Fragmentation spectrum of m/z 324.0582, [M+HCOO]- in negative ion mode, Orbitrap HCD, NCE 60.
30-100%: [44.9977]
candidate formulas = C10H17NO4S2 (+0.3 ppm), C7H13ClF3N3O3 (+0.9 ppm), C6H13F3N3O4P (+1.5 ppm), C9H17Cl2F2NO2 (-1.6 ppm), C12H16Cl2FNO (+2.5 ppm); 19 CHNOPSFCl formulas within 5 ppm
formula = C10H17NO4S2
groups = alcohol; sulfonamide; thiophene
smiles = Cc1cc(S(=O)(=O)N(CCO)CCO)sc1C
